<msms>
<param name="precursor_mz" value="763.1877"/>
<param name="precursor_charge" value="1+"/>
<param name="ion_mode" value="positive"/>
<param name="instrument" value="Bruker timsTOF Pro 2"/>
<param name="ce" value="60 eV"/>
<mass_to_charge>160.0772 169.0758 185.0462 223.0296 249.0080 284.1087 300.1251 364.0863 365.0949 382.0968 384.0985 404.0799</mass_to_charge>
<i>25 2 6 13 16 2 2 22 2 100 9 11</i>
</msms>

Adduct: [2M+H]+
Formula: C18H15N5O3S
Smiles: CC1Cc2ccccc2N1C(=O)c1nc2n(n1)-c1ccccc1S(=O)(=O)N2
